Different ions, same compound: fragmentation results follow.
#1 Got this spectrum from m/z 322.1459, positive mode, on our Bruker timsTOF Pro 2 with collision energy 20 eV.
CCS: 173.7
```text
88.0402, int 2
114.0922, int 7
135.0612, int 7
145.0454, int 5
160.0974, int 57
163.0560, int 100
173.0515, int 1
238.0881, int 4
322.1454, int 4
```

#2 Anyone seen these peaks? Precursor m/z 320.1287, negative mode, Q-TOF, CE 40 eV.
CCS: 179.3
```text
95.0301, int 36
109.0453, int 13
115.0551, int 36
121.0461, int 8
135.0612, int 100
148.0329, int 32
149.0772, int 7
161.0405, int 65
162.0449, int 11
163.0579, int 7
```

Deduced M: 321.1386 from 322.1459 as [M+H]+, 321.1360 from 320.1287 as [M-H]-.
Which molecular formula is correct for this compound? C17H20FNO4. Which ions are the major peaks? from the [M+H]+ precursor, 163.0560 C10H8FO+, 160.0974 C7H14NO3+, 145.0454 C10H6F+, 135.0612 C9H8F+, 114.0922 C6H12NO+. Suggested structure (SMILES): c1ccc(C2CC2C(=O)N(CC(=O)O)C2CCOCC2)cc1F.
